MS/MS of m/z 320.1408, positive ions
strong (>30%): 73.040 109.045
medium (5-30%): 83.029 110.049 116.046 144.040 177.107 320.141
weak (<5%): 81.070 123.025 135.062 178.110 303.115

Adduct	[M+H-NH3]+
Neutral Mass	336.1598
Formula	C16H21FN4O3
Diagnostic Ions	109.045 = fluorobenzyl
Smiles	NC(=O)C(NC(=O)NCC1(c2ccc(F)cc2)CCCC1)C(N)=O
Instrument	Bruker timsTOF Pro 2
Collision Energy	20/40/60 eV combined
Ccs	170.2
